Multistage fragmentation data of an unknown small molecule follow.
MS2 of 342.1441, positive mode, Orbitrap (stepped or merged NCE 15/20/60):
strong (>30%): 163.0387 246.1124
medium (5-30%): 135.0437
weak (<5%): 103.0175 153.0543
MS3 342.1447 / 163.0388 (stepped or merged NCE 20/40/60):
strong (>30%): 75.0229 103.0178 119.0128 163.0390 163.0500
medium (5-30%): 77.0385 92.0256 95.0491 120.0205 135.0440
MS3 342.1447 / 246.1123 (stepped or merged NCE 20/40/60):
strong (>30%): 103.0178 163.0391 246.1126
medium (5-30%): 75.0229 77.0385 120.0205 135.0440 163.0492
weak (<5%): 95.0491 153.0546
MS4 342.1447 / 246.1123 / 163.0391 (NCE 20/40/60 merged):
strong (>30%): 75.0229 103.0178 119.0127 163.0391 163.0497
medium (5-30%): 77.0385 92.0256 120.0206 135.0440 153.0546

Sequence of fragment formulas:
C18H20N3O4+, minus C9H13N3O gives C9H7O3+
C18H20N3O4+, minus C4H4N2O gives C14H16NO3+, minus C5H9N gives C9H7O3+
{"adduct": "[M+H]+", "formula": "C18H19N3O4", "smiles": "COC(=O)c1ccc(C(=O)N2CCCC(Oc3ncccn3)C2)cc1"}
